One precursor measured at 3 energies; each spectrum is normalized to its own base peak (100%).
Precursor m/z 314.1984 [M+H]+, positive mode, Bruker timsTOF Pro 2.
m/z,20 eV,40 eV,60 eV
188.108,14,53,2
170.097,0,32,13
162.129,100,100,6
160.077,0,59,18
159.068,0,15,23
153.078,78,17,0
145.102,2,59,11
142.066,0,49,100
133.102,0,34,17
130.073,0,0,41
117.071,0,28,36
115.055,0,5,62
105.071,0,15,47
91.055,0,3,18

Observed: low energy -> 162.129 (C11H16N+) base peak; high energy -> 142.066 (C10H8N+) base peak.
Provide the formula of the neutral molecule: C17H23N5O
SMILES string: CCc1ccc2c(c1)CCN(C(=O)NCc1cn(CC)nn1)C2
